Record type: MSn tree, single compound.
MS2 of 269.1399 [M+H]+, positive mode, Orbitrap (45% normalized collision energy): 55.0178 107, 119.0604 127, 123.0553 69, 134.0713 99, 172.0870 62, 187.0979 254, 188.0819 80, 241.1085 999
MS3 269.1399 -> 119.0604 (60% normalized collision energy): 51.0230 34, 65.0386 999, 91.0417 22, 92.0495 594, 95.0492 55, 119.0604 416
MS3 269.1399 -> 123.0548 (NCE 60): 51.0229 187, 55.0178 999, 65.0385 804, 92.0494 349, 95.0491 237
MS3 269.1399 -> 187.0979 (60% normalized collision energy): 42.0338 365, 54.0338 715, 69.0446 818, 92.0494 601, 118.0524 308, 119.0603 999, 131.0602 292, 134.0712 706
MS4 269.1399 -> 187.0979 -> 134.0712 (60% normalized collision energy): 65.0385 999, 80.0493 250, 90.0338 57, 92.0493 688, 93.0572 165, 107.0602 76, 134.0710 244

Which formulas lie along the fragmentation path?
C15H17N4O+ -(C8H10N2O)-> C7H7N2+
C15H17N4O+ -(C9H10N2)-> C6H7N2O+
C15H17N4O+ -(C5H6O)-> C10H11N4+ -(C3H3N)-> C7H8N3+
formula	C15H16N4O
smiles	c12ccccc1ncn2CCc1noc(C2CCC2)n1
